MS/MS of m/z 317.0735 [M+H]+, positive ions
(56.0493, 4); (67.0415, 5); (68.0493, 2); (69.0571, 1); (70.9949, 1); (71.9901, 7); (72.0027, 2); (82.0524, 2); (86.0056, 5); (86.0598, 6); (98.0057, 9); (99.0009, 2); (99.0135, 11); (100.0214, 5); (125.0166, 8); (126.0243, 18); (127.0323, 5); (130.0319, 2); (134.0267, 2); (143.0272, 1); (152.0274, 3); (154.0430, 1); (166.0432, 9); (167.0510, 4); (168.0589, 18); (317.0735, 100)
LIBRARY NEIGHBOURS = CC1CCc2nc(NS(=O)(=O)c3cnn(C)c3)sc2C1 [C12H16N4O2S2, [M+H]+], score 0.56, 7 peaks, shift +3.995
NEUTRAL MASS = 316.0664
FORMULA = C11H16N4O3S2
GROUPS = sulfonamide; morpholine; imidazole
SMILES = CCc1nc2sc(C)nn2c1S(=O)(=O)N1CCOCC1
NAME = 4-({6-ETHYL-2-METHYLIMIDAZO[2,1-B][1,3,4]THIADIAZOL-5-YL}SULFONYL)MORPHOLINE
INSTRUMENT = Orbitrap ID-X, MSn scans merged into one pseudo-MS2
COLLISION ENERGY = stepped or merged NCE 20/40/45/60
